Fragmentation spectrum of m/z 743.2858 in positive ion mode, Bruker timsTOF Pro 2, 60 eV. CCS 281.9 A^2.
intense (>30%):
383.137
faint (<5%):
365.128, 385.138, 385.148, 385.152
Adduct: [2M+Na]+
Neutral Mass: 360.1474
Formula: C22H20N2O3
